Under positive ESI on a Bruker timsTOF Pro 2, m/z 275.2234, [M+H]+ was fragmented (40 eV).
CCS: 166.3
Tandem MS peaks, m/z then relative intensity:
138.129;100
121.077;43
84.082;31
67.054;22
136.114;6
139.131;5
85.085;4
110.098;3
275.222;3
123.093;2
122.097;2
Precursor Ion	C16H27N4+
Formula	C16H26N4
Rdbe	6
Smiles	CCc1nc(C)cc(NC2CCN(CC3CC3)CC2)n1
